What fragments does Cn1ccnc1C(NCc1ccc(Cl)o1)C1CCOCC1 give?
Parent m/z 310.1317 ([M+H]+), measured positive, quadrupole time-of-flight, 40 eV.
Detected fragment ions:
peak_mz: 83.061, intensity: 210; peak_mz: 87.000, intensity: 95; peak_mz: 95.061, intensity: 130; peak_mz: 96.069, intensity: 131; peak_mz: 114.995, intensity: 254; peak_mz: 120.068, intensity: 21; peak_mz: 133.076, intensity: 60; peak_mz: 134.084, intensity: 63; peak_mz: 146.084, intensity: 33; peak_mz: 147.092, intensity: 125; peak_mz: 149.108, intensity: 999; peak_mz: 151.123, intensity: 66; peak_mz: 159.092, intensity: 41; peak_mz: 161.108, intensity: 240; peak_mz: 179.118, intensity: 254
Ion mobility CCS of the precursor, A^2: 167.1
